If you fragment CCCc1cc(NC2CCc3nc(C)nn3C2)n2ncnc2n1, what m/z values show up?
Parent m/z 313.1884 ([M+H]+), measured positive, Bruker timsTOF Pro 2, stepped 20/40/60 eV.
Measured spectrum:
313.190 <1.000>[C15H21N8+] 178.110 <0.331>[C8H12N5+] 136.084 <0.149> 105.071 <0.114> 159.094 <0.076>
CCS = 123.7
